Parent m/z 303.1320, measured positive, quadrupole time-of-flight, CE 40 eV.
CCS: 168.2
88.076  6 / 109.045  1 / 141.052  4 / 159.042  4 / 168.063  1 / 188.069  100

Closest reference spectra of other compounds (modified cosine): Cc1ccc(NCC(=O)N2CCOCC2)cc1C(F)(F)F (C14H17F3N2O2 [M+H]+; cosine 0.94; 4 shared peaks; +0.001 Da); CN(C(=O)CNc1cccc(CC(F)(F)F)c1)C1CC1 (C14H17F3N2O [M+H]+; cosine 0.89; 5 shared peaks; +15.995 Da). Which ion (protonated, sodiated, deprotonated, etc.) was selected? [M+H]+. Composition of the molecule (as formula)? C14H17F3N2O2. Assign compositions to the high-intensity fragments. 188.069 C9H9F3N+, 159.042 C8H6F3+, 141.052 C8H7F2+, 88.076 C4H10NO+. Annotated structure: Cc1ccc(C(F)(F)F)cc1NCC(=O)N1CCOCC1.
